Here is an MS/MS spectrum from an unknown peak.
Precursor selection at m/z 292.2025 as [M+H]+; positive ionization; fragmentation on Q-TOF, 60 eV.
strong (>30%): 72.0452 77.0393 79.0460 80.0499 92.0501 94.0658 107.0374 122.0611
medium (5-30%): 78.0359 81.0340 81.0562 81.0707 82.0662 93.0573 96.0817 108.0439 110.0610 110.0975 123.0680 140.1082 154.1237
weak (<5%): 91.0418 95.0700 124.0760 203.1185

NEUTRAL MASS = 291.1947
PRECURSOR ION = C16H26N3O2+
FRAGMENTS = 122.0611 C7H8NO+, 94.0658 C6H8N+, 72.0452 C3H6NO+
FORMULA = C16H25N3O2
RDBE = 6
GROUPS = amide; methoxy; tertiary amine; pyridine; piperidine
SMILES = c1ccc(CN2CCC(CC(=O)N(C)C)CC2)nc1OC
NAME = 2-{1-[(6-methoxypyridin-2-yl)methyl]piperidin-4-yl}-N,N-dimethylacetamide
